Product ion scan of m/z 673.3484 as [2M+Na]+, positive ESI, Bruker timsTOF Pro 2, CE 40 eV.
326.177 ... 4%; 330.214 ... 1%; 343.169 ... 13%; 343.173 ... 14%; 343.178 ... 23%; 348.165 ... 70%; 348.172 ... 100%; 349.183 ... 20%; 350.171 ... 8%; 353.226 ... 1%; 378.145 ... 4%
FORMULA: C19H23N3O2
PRECURSOR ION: C38H46N6NaO4+
